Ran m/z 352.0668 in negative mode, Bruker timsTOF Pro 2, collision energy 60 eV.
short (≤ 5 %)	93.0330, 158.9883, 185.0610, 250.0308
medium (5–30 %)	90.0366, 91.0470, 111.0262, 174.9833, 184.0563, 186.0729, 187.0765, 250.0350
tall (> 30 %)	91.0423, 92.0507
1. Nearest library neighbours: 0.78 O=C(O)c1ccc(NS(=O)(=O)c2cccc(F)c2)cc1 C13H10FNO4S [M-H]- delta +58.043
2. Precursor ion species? [M-H]-
3. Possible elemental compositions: C16H14ClF2N3O2 (-0.5 ppm), C14H10F3N5O3 (+1.4 ppm), C16H16FNO5S (+2.1 ppm), C12H9F6N5O (+8.3 ppm), C10H15N3O11 (+9.7 ppm); 111 CHNOPSFCl formulas within 10 ppm
4. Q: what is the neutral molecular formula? C16H16FNO5S
5. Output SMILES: CC(O)CN(c1ccccc1)S(=O)(=O)c1ccc(F)c(C(=O)O)c1
